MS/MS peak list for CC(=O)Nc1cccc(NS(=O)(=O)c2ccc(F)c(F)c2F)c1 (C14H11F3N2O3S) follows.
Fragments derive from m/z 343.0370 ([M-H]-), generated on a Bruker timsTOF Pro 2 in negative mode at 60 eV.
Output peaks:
• 107.0616 — 100 = C6H7N2-;
• 216.0502 — 71;
• 111.0051 — 65 = C6HF2-;
• 131.0116 — 37 = C6H2F3-;
• 106.0296 — 21;
• 215.0425 — 18;
• 189.0393 — 16;
• 147.0565 — 14 = C8H7N2O-;
• 127.0002 — 14;
• 243.0373 — 13;
• 196.0439 — 13;
• 149.0720 — 12 = C8H9N2O-;
• 148.0636 — 10 = C8H8N2O-;
• 99.0054 — 10;
• 146.0219 — 9;
• 147.0068 — 8
Ion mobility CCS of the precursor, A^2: 169.6
